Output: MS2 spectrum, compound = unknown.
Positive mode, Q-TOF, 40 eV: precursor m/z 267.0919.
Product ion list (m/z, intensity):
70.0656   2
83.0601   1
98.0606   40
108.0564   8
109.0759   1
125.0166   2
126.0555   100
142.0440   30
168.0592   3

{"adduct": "[M+H]+", "formula": "C11H14N4O2S", "smiles": "Cc1cc(N)nc(SCCN2C(=O)CCC2=O)n1"}
